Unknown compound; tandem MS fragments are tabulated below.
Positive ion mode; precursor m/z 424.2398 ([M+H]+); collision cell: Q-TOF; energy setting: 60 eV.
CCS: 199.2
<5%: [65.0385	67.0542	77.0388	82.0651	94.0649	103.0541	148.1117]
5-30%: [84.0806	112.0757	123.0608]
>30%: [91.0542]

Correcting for [M+H]+, the parent compound comes out at 424.2398 - 1.0073 = 423.2325 Da.
Tolerance 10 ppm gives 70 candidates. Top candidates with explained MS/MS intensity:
C25H30FN3O2 +0.8 ppm, 100%
C18H30FN9S -0.9 ppm, 100%
C15H28F3N9O2 +1.7 ppm, 100%
C17H29N9O4 -4.1 ppm, 100%
Spectrum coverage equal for C25H30FN3O2 and C17H29N9O4. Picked C25H30FN3O2, +0.8 ppm, RDBE 12.
Identify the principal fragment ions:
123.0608 C8H8F+, loss of C17H23N3O2
112.0757 C6H10NO+, loss of C19H21FN2O
91.0542 C7H7+, loss of C18H24FN3O2; benzyl/tropylium
84.0806 C5H10N+, loss of C20H21FN2O2; tetrahydropyridinium (piperidine type)
67.0542 C5H7+, loss of C20H24FN3O2
Conclusion: N4-benzyl-N4-cyclopropyl-N1-[(2-fluoro-6-methylphenyl)methyl]piperidine-1,4-dicarboxamide, C25H30FN3O2, Cc1cccc(F)c1CNC(=O)N1CCC(C(=O)N(Cc2ccccc2)C2CC2)CC1.
